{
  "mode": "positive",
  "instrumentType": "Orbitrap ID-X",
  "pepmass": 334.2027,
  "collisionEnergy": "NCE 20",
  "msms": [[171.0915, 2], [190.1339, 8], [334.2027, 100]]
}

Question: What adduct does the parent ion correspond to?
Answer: [M+H]+
Question: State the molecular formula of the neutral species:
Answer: C20H23N5
Question: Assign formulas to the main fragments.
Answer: 190.1339 C11H16N3+
Question: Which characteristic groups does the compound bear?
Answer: benzene ring, pyridine, piperazine, pyrimidine
Question: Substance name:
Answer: 4-[4-(2,5,6-trimethylpyrimidin-4-yl)piperazin-1-yl]quinoline
Question: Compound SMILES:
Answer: Cc1nc(C)c(C)c(N2CCN(c3ccnc4ccccc34)CC2)n1
